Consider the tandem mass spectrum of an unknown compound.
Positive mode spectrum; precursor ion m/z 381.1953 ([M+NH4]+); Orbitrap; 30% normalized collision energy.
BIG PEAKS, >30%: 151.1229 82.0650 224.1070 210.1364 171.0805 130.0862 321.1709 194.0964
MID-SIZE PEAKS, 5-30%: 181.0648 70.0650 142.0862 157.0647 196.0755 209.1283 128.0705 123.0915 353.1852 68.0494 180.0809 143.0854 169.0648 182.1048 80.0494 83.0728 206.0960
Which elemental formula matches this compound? C18H25N3O3S
Translate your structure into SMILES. Cc1ccccc1-n1ncc(C(=O)N(C)CC(C)(C)S(C)(=O)=O)c1C
